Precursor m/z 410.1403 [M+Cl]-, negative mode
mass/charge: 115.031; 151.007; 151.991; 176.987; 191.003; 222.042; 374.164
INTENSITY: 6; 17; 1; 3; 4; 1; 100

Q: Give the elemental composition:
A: C20H26ClN3O2
Q: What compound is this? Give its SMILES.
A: N#Cc1ccc(NC(=O)CCN2CCC(OC3CCCC3)CC2)cc1Cl
Q: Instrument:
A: Bruker timsTOF Pro 2
Q: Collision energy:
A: stepped 20/40/60 eV
Q: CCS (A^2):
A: 284.5
